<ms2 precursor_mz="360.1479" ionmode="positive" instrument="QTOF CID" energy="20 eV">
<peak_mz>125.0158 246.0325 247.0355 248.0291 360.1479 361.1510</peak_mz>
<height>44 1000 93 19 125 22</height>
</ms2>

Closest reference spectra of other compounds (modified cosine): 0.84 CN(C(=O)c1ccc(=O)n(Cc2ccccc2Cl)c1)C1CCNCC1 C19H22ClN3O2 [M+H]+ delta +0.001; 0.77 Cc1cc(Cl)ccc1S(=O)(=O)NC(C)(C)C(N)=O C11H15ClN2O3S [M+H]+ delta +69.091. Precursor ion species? [M+H]+. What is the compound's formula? C19H22ClN3O2. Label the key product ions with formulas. 246.0325 C13H9ClNO2+, 125.0158 C7H6Cl+. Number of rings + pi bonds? 10. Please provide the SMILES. CC1CN(C(=O)c2ccc(=O)n(Cc3ccccc3Cl)c2)CC(C)N1.
